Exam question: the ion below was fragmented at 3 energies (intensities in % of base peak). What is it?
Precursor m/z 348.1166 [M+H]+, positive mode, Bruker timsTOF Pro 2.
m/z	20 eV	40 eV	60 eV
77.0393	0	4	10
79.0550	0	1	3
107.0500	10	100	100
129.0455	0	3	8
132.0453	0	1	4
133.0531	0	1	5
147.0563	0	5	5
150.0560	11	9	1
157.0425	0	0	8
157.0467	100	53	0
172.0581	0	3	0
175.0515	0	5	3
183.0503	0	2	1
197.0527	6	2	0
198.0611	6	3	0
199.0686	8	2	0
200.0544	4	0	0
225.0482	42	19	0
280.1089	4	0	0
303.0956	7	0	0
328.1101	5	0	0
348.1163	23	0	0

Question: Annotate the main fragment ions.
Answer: 225.0482 C10H7F2N2O2+; 157.0467 C8H7F2O+
Question: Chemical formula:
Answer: C17H15F2N3O3
Question: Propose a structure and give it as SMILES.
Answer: FC(F)Oc1ccc(Cc2noc(-c3noc4c3CCCC4)n2)cc1
